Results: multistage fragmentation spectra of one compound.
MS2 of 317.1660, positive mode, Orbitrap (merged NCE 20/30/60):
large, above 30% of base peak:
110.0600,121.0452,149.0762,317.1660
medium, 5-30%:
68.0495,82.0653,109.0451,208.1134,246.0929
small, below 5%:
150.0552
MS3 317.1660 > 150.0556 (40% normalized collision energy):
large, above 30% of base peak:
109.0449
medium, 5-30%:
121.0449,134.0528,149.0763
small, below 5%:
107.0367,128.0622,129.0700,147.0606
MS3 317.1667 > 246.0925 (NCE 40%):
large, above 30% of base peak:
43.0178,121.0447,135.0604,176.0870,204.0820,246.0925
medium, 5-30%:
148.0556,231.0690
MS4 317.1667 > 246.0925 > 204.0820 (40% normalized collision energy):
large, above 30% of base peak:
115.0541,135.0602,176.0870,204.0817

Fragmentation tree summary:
C18H22FN2O2+ -(C10H14FN)-> C8H8NO2+
adduct	[M+H]+
formula	C18H21FN2O2
smiles	Cc1noc(C)c1CN(C)C(=O)C1(c2cccc(F)c2)CCC1
